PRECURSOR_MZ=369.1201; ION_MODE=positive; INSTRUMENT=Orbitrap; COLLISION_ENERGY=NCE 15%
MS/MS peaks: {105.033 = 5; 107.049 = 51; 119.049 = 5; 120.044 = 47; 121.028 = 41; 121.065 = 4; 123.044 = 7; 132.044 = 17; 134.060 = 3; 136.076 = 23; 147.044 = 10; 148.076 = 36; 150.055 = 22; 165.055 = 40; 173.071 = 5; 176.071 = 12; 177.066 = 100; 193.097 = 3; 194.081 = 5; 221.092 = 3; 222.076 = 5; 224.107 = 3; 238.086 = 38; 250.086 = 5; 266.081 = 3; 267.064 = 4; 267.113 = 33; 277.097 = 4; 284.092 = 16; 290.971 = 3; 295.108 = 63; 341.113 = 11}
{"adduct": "[M+H]+", "formula": "C18H16N4O5", "fragments": "165.055 C9H9O3+; 148.076 C9H10NO+; 107.049 C7H7O+", "diagnostic_ions": "136.076 = tyrosine immonium; 107.049 = hydroxybenzyl", "rdbe": "13", "smiles": "O=C(Cn1nnc2ccccc2c1=O)NC(Cc1ccc(O)cc1)C(=O)O"}
